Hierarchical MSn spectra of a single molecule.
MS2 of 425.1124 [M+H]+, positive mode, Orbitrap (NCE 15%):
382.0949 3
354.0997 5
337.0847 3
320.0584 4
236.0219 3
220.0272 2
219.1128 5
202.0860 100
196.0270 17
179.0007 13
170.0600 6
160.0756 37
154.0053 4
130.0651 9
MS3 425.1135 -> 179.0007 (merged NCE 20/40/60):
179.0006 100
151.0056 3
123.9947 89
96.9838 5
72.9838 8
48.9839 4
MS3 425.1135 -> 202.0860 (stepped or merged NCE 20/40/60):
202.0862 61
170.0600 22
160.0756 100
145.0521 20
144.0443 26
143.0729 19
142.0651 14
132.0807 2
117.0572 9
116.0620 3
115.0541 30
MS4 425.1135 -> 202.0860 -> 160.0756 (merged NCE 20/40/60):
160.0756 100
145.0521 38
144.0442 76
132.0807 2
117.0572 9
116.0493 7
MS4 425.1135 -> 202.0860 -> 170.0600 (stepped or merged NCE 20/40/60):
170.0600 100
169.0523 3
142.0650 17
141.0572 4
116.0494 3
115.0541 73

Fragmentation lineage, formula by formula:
C20H18ClN6O3+ -(C8H6ClN5O)-> C12H12NO2+ -(C2H2O)-> C10H10NO+
C20H18ClN6O3+ -(C8H6ClN5O)-> C12H12NO2+ -(CH4O)-> C11H8NO+
Predicted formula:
C20H17ClN6O3
Translate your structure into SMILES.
COC(=O)C(Cc1c[nH]c2ccccc12)NC(=O)c1ccc(Cl)cc1-n1cnnn1
